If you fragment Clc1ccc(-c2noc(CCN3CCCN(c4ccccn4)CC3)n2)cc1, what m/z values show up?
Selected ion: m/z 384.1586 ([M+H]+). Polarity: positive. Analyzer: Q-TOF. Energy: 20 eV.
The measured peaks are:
121.0768:2[C7H9N2+] 135.0925:6[C8H11N2+] 147.0924:15[C9H11N2+] 190.1346:100[C11H16N3+] 264.0901:4[C13H15ClN3O+] 384.1589:58[C20H23ClN5O+]
